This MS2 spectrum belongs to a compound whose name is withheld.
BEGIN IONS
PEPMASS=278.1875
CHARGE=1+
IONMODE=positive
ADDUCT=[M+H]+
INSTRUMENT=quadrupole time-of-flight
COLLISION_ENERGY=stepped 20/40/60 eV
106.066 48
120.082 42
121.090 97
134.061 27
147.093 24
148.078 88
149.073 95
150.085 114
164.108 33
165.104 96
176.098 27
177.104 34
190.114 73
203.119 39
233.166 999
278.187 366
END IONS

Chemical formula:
C15H23N3O2
SMILES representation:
CC(C)c1ccc(C(=O)NC(C(N)=O)C(C)(C)C)cn1
